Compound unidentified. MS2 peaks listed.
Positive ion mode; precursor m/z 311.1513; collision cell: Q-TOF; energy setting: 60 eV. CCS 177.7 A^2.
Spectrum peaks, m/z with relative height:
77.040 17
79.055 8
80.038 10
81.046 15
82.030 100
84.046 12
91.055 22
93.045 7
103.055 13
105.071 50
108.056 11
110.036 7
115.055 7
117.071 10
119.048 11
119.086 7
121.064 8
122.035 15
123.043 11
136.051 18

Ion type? [M+H]+
Exact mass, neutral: 310.1430
Which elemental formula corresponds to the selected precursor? C17H19N4O2+
Determine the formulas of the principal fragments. 105.071 C8H9+; 91.055 C7H7+; 82.030 C4H4NO+
Propose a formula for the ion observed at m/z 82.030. C4H4NO+
Loss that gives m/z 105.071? C9H10N4O2
Diagnostic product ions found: 91.055 = benzyl/tropylium; 77.040 = phenyl
Write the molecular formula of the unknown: C17H18N4O2
Compute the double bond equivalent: 11
Functional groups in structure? amide, benzene ring, pyrazole
Identify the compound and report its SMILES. Cc1cc(C(=O)Nc2cc(CCc3ccccc3C)n[nH]2)on1
